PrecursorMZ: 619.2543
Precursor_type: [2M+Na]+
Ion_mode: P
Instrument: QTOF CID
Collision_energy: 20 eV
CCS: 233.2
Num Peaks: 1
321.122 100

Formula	C17H18N2O3
Fragments	321.122 C17H18N2NaO3+
